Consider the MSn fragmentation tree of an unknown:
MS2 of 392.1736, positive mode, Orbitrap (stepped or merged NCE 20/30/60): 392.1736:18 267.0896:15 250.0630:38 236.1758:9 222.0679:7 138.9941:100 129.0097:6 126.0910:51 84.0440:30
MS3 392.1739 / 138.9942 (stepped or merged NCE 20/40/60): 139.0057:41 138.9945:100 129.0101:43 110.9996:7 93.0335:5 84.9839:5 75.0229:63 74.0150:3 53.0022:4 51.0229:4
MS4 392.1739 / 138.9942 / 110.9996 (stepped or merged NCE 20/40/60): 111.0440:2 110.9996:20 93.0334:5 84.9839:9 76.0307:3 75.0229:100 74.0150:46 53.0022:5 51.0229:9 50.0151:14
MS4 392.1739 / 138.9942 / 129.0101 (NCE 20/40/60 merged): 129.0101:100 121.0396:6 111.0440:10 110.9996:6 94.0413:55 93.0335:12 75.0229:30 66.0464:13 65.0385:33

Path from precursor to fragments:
C20H27ClN3O3+, minus C13H23N3O2 gives C7H4ClO+, minus CO gives C6H4Cl+
ADDUCT	[M+H]+
FORMULA	C20H26ClN3O3
SMILES	CC(C)N1CC(NC(=O)C2CCCN(C(=O)c3ccc(Cl)cc3)C2)CC1=O
